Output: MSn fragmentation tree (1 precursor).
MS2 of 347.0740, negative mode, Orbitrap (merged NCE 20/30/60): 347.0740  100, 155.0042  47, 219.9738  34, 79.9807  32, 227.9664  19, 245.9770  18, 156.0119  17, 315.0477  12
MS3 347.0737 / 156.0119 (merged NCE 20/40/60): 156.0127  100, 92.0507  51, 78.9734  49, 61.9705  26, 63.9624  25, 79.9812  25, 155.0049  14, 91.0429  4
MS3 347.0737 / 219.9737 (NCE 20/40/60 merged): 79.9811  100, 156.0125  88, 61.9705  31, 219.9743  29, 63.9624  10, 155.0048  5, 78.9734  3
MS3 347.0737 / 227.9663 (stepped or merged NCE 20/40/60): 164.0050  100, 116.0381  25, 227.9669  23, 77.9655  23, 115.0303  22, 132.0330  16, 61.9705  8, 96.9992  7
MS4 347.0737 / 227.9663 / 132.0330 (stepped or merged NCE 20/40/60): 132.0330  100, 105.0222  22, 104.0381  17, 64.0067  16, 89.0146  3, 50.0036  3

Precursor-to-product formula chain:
C13H19N2O5S2-, minus C7H13NO3S gives C6H6NO2S-
C13H19N2O5S2-, minus C7H13NO gives C6H6NO4S2-
C13H19N2O5S2-, minus C6H15O2 gives C7H4N2O3S2-
Q: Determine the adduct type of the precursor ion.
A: [M-H]-
Q: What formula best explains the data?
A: C13H20N2O5S2
Q: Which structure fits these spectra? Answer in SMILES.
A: c1(S(N)(=O)=O)cccc(S(=O)(=O)NC2CC(OC)C2(C)C)c1
